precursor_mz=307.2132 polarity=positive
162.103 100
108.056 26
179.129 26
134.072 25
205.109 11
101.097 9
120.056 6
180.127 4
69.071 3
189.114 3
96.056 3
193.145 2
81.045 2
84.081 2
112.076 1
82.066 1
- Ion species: [M+H]+
- Empirical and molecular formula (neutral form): C16H26N4O2
- Best-matching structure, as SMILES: CCC(C)C(OC)C(=O)NC1CCCN(c2cccnn2)C1
- What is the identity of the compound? 2-methoxy-3-methyl-N-[1-(pyridazin-3-yl)piperidin-3-yl]pentanamide
- MS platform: Bruker timsTOF Pro 2
- Energy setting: 40 eV
- Collision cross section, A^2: 173.7
